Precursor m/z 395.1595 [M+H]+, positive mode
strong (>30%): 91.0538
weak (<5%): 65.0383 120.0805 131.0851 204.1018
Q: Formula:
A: C22H22N2O5
Q: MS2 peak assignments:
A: 91.0538 C7H7+
Q: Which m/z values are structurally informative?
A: 91.0538 = benzyl/tropylium
Q: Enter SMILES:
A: O=C(NCC(=O)N1CCC2(CC1)OC(=O)c1ccccc12)OCc1ccccc1
Q: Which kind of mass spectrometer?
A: Orbitrap ID-X
Q: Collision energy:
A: 60% (normalized)
